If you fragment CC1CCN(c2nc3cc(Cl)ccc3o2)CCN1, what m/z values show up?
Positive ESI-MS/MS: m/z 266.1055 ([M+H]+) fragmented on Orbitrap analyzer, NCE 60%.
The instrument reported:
mz,intensity
44.049,19
55.054,24
56.049,100
70.065,29
72.081,15
126.994,14
154.005,14
168.021,22
169.016,85
181.016,70
188.082,8
195.032,91
